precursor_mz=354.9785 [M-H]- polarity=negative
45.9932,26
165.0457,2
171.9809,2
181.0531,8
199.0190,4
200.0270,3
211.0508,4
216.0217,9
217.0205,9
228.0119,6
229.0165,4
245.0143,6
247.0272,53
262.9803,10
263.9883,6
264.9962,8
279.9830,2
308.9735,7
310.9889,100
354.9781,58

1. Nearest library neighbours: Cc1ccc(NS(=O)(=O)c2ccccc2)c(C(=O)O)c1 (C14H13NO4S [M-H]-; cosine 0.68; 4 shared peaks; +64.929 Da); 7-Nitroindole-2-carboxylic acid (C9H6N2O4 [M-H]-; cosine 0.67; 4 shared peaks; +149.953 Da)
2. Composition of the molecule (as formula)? C13H9ClN2O6S
3. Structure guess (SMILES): O=C(O)c1ccccc1NS(=O)(=O)c1ccc(Cl)c([N+](=O)[O-])c1
4. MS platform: Orbitrap ID-X
5. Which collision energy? 30% (normalized)
